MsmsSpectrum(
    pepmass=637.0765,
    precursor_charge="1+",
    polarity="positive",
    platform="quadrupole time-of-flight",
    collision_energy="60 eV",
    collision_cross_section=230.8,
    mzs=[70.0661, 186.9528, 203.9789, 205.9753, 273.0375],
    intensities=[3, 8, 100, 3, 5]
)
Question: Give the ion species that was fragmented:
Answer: [2M+H]+
Question: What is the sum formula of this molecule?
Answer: C11H14N2O5S2
Question: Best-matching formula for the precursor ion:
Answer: C22H29N4O10S4+
Question: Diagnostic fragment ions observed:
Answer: 70.0661 = pyrrolinium (proline/pyrrolidine immonium)
Question: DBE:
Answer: 6
Question: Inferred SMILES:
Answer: Cc1sc(C(=O)N2CCCC2C(=O)O)cc1S(N)(=O)=O
